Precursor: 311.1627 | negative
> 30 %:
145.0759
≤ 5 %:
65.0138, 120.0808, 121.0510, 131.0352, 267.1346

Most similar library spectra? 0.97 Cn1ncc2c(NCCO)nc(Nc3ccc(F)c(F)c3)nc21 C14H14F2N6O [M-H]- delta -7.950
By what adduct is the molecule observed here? [M-H]-
MolecularFormula: C16H20N6O
Structural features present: alcohol, aniline nitrogen, benzene ring, pyrazole, pyrimidine
Report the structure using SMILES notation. Cc1cc(C)cc(Nc2nc(NCCO)c3cnn(C)c3n2)c1
MS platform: Orbitrap ID-X
Collision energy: NCE 45
